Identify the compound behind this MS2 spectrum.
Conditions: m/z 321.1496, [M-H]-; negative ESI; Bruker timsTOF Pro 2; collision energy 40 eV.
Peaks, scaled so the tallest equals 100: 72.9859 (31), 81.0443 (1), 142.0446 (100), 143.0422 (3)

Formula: C14H22N6OS
Smiles: Cc1nn(C(C)C)c(C)c1NC(=O)Nc1nnc(C(C)C)s1
Name: 1-[3,5-dimethyl-1-(propan-2-yl)-1H-pyrazol-4-yl]-3-[5-(propan-2-yl)-1,3,4-thiadiazol-2-yl]urea
